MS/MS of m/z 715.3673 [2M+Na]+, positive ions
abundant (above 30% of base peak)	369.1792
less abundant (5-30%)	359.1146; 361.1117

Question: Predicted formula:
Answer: C19H26N2O4
Question: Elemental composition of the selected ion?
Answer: C38H52N4NaO8+
Question: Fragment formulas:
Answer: 369.1792 C19H26N2NaO4+
Question: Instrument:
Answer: Bruker timsTOF Pro 2
Question: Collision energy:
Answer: stepped 20/40/60 eV
Question: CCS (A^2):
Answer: 254.5
